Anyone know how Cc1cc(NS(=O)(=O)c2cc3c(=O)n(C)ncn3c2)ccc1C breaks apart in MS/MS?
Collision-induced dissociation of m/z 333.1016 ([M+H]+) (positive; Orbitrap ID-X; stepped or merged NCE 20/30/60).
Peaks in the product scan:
Large: 106.0647 [C7H8N+], 121.0883 [C8H11N+]
Medium: 120.0805 [C8H10N+], 136.0756, 184.0430 [C8H10NO2S+], 202.0536, 333.1033
Small: 93.0695 [C7H9+], 150.0661 [C7H8N3O+]
